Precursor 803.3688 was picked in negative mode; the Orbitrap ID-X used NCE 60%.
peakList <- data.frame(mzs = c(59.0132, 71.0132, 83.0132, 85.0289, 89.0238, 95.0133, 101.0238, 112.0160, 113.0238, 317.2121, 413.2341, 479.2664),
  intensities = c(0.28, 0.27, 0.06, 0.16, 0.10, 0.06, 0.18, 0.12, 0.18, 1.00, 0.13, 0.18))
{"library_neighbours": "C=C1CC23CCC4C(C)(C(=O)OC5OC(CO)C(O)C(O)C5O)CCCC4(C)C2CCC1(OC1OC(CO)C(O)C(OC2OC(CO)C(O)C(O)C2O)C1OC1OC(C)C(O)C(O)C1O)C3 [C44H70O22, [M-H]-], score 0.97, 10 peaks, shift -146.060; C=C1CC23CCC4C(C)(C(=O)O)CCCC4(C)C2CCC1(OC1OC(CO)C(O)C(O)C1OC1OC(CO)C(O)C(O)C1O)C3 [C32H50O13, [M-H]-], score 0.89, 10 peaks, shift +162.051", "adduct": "[M-H]-", "neutral_mass": "804.3780", "formula": "C38H60O18", "precursor_ion": "C38H59O18-", "fragments": "317.2121 C20H29O3-; 113.0238 C5H5O3-; 112.0160 C5H4O3-; 101.0238 C4H5O3-; 89.0238 C3H5O3-; 85.0289 C4H5O2-; 71.0132 C3H3O2-; 59.0132 C2H3O2-", "diagnostic_ions": "113.0238 = hexuronic-acid or hexose ring fragment, 59.0132 = acetate or sugar cross-ring ion", "class": "Prenol lipids", "smiles": "C=C1CC23CCC4C(C)(C(=O)O)CCCC4(C)C2CCC1(OC1OC(CO)C(O)C(OC2OC(CO)C(O)C(O)C2O)C1OC1OC(CO)C(O)C(O)C1O)C3", "name": "Rebaudioside B", "main_family": "Asteraceae"}
